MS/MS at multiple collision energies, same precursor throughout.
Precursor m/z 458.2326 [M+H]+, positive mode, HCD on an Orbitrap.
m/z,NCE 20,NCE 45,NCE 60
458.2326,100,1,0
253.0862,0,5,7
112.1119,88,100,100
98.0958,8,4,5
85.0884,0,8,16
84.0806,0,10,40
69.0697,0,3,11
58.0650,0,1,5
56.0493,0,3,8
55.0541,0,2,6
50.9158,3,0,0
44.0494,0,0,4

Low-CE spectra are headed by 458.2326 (C29H32NO4+); high-CE spectra are headed by 112.1119 (C7H14N+).
Question: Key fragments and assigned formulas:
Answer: 112.1119 C7H14N+; 85.0884 C5H11N+; 84.0806 C5H10N+; 69.0697 C5H9+
Question: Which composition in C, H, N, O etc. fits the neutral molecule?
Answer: C29H31NO4
Question: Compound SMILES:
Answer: c1cc(OCCN2CCCCC2)ccc1C1Oc2cc(O)ccc2C(C)=C1c1ccc(O)cc1
Question: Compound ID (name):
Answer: rac-Acolbifene
